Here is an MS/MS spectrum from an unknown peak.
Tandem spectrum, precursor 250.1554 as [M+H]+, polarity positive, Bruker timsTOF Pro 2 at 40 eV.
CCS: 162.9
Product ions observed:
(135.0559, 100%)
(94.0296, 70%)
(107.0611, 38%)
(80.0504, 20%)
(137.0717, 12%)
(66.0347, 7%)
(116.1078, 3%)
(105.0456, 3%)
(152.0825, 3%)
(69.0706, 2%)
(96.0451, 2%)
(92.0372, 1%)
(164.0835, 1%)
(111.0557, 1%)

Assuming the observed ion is [M+H]+, M is 250.1554 - 1.0073 = 249.1481 Da.
Neutral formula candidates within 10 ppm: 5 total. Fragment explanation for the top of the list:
C13H19N3O2 +1.6 ppm, 100%
C10H20FN3O3 -3.0 ppm, 3%
C8H20ClN7 +5.0 ppm, 71%
C11H24NO3P -5.0 ppm, 2%
Alternative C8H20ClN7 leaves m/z 116.1078 unexplained; C13H19N3O2 annotates it as C6H14NO+.
The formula C13H19N3O2 best accounts for the observed fragments, at +1.6 ppm and RDBE 6.
With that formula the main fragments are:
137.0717 C7H9N2O+, loss of C6H11NO
135.0559 C7H7N2O+, loss of C6H13NO
107.0611 C6H7N2+, loss of C7H13NO2
80.0504 C5H6N+, loss of C8H14N2O2
66.0347 C4H4N+, loss of C9H16N2O2
These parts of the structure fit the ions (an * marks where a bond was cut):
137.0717 *C(=O)c1cnc(C)nc1C
135.0559 *C(=O)c1cnc(C)nc1C
107.0611 *c1cnc(C)nc1C
Confirmed: Cc1ncc(C(=O)N2CC(C(C)(C)O)C2)c(C)n1 (C13H19N3O2).
